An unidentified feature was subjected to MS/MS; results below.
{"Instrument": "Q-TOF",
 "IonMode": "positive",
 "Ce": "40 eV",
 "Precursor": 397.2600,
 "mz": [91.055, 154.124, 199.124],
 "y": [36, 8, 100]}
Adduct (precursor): [M+H]+. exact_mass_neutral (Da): 396.2525. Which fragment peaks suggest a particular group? 91.055 = benzyl/tropylium. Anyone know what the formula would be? C23H32N4O2. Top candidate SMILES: Cc1nn(Cc2ccccc2)c(C)c1CNC(=O)C1COCCN1C1CCCC1.
